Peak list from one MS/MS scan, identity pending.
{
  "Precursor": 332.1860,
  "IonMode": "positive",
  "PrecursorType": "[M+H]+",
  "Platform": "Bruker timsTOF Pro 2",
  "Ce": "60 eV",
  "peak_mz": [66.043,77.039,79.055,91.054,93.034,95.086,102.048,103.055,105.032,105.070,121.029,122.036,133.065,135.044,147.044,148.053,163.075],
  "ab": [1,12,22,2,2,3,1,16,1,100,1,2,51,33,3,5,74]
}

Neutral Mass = 331.1784
Fragments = 163.075 C10H11O2+, 133.065 C9H9O+, 105.070 C8H9+
Diagnostic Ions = 77.039 = phenyl
Formula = C19H25NO4
Smiles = CC(C)(C(=O)NCC12CCCC1OCC2)c1ccc2c(c1)OCO2
